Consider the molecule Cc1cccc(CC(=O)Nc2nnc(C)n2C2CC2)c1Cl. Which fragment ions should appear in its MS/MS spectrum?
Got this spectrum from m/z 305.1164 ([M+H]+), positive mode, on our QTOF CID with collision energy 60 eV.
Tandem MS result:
|| peak || mz || abundance ||
|| 1 || 77.0390 || 187 ||
|| 2 || 82.0402 || 30 ||
|| 3 || 97.0513 || 48 ||
|| 4 || 98.0590 || 156 ||
|| 5 || 99.0667 || 144 ||
|| 6 || 102.0467 || 42 ||
|| 7 || 103.0546 || 435 ||
|| 8 || 111.0670 || 22 ||
|| 9 || 139.0315 || 999 ||
|| 10 || 139.0984 || 226 ||
